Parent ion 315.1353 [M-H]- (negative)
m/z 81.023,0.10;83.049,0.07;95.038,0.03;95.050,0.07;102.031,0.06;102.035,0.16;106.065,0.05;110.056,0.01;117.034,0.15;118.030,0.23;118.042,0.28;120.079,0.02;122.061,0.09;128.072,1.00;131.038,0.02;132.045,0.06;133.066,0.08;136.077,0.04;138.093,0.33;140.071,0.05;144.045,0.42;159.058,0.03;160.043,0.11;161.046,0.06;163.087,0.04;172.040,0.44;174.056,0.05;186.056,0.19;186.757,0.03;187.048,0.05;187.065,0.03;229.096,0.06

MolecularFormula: C17H20N2O4. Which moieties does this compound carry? carboxylic acid; methoxy; tertiary amine; benzene ring; pyrrolidine. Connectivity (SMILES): COc1ccc(-c2cc(CN3CCCC3(C)C(=O)O)on2)cc1. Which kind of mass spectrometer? Bruker timsTOF Pro 2. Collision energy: 40 eV. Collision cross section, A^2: 195.4.
